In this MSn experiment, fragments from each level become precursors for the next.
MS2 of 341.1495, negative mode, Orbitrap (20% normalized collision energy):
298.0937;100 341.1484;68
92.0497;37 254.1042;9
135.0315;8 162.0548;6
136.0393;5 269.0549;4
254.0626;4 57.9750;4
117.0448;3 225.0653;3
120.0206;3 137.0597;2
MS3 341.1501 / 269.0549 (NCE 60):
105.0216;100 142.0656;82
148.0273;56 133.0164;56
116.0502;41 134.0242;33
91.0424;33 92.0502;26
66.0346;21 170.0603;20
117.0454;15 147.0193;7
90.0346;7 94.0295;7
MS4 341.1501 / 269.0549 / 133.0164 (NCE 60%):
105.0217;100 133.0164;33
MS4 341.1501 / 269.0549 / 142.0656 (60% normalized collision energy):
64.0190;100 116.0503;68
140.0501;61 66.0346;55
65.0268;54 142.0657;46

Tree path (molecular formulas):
C19H21N2O4-, minus C5H12 gives C14H9N2O4-, minus C4HNO4 gives C10H8N-
Adduct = [M-H]-
Formula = C19H22N2O4
Smiles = CCOc1cc(C=NNc2ccccc2C(=O)O)ccc1OC(C)C
